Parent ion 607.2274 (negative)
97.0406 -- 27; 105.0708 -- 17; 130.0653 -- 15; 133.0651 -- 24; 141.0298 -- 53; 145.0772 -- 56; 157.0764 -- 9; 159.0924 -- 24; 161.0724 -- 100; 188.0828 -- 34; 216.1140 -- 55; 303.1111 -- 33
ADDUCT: [2M-H]-
NEUTRAL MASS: 304.1172
FORMULA: C14H16N4O4
FRAGMENTS: 188.0828 C10H10N3O-, 105.0708 C8H9-
SMILES: C(C(=O)NCC(=O)O)n1c(=O)ncn1-c1cc(C)ccc1C
INSTRUMENT: Bruker timsTOF Pro 2
COLLISION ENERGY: 60 eV
CCS: 232.9
